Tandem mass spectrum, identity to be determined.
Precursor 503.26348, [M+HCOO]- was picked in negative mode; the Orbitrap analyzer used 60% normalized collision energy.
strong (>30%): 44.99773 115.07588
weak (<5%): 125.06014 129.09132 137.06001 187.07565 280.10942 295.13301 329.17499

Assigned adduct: [M+HCOO]-. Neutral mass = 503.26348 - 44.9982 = 458.2653 Da.
The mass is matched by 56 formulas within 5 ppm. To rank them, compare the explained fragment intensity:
C28H39FO2S -0.4 ppm, 100%
C23H34N6O4 +2.5 ppm, 100%
C27H38O6 -3.4 ppm, 100%
Result: C27H38O6 (-3.4 ppm, RDBE 9). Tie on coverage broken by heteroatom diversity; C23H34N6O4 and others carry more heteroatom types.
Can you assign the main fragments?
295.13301 C19H19O3-, loss of C9H20O5
280.10942 C18H16O3-, loss of C10H23O5
115.07588 C6H11O2-, loss of C22H28O6
44.99773 CHO2-, loss of C27H38O6
Q: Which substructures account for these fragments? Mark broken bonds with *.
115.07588 *OC(=O)CC(C)(C)C
Superclass/class: Steroids and steroid derivatives / Pregnane steroids
It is prednisolone tebutate, C27H38O6; SMILES string C(C)(C)(C)CC(=O)OCC(=O)C1(O)CCC2C3CCC4=CC(=O)C=CC4(C)C3C(O)CC21C.
